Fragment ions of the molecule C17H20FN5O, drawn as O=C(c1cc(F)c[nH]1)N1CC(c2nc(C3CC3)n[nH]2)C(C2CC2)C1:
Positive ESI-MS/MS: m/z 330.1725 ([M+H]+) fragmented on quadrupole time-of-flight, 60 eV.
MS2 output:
MZ | 110.072 | 112.020 | 123.079 | 136.088 | 148.088 | 160.087 | 174.103 | 190.134
Relative | 51 | 48 | 42 | 66 | 100 | 63 | 35 | 83
ion | C5H8N3+ | C5H3FNO+ | C8H11O+ | - | - | C9H10N3+ | C10H12N3+ | C11H16N3+
